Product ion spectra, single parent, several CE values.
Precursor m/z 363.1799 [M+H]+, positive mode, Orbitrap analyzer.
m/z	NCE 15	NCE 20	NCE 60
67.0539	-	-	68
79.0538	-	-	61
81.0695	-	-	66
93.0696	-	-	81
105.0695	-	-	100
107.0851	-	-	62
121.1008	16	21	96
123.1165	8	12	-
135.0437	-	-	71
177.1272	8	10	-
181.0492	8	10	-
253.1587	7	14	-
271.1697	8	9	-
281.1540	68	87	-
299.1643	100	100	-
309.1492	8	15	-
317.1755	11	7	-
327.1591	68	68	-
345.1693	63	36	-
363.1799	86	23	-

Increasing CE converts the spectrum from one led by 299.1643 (C19H23O3+) to one led by 105.0695 (C8H9+).
FORMULA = C20H26O6
CLASS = Lipids and lipid-like molecules > Prenol lipids
SMILES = C=C1C(=O)C23CC1CC(O)C2C12COC(O)C1C(C)(C)CCC2OC3=O
NAME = Nodosin
REPORTED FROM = Isodon sculponeatus, Isodon japonicus, Isodon nervosus, Isodon longitubus and 8 more
